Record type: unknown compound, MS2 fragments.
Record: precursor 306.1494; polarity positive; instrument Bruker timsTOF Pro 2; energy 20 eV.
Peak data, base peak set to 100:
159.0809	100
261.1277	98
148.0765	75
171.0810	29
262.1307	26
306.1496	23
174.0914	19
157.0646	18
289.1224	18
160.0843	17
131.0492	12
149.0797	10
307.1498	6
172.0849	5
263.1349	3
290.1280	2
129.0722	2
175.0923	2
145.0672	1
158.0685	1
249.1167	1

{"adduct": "[M+H-CH3OH]+", "formula": "C21H23NO3", "smiles": "COCc1cccc(CC(=O)NC(C)c2oc3ccccc3c2C)c1"}
